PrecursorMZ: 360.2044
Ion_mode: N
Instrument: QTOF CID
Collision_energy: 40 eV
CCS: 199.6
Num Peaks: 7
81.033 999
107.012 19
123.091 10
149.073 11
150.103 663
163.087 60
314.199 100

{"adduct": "[M+HCOO]-", "formula": "C17H25N5O", "smiles": "C(#N)C1CCC(CNC(=O)Nc2cnn(C(C)C3CC3)c2)CC1", "name": "1-[(4-cyanocyclohexyl)methyl]-3-[1-(1-cyclopropylethyl)-1H-pyrazol-4-yl]urea"}
